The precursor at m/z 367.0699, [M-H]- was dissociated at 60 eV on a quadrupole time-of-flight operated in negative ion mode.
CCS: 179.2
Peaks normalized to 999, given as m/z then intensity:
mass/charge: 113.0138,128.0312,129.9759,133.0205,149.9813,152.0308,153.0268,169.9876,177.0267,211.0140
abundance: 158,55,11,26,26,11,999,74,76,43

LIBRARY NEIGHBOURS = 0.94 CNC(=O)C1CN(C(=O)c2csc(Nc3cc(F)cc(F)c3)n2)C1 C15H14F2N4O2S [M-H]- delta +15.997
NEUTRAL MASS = 368.0755
FORMULA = C15H14F2N4O3S
FRAGMENTS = 211.0140 C9H5F2N2S-; 128.0312 C6H4F2N-
SMILES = c1(Nc2cc(F)cc(F)c2)nc(C(=O)N2CCOC(C(N)=O)C2)cs1
